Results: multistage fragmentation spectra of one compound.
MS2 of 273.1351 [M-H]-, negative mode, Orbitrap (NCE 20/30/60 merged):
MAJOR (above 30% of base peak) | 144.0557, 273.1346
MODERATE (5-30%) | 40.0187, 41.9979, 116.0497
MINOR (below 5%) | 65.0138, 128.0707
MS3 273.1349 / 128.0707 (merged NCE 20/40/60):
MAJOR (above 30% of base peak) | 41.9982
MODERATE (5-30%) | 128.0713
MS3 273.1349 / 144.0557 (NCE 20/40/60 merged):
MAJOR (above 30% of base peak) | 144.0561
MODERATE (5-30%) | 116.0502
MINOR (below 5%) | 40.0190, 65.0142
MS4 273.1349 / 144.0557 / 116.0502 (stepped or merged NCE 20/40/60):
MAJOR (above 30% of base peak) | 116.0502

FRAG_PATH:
C14H17N4O2-, minus C6H11NO2 gives C8H6N3-, minus N2 gives C8H6N-
Deduce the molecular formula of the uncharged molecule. C14H18N4O2
Tentative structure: CC(C)C(CO)NC(=O)c1cc(-c2ccncc2)n[nH]1
